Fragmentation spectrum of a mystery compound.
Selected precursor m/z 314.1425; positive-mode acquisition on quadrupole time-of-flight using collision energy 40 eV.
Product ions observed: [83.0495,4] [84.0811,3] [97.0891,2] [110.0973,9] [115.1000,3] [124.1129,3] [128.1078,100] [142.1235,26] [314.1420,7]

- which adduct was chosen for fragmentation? [M+H]+
- If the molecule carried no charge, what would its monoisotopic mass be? 313.1348
- Formula, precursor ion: C15H24NO4S+
- Fragment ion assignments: 142.1235 C8H16NO+, 128.1078 C7H14NO+, 124.1129 C8H14N+, 110.0973 C7H12N+, 83.0495 C5H7O+
- Fragment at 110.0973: C7H12N+
- Name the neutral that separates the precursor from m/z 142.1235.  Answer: C7H8O3S
- Diagnostic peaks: 84.0811 = tetrahydropyridinium (piperidine type)
- Deduce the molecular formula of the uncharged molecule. C15H23NO4S
- Sum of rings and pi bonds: 5
- Functional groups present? alcohol, methoxy, tertiary amine, benzene ring, piperidine
- 2D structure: COc1cccc(S(=O)(=O)CCN2CCC(CO)CC2)c1
- What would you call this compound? {1-[2-(3-methoxybenzenesulfonyl)ethyl]piperidin-4-yl}methanol
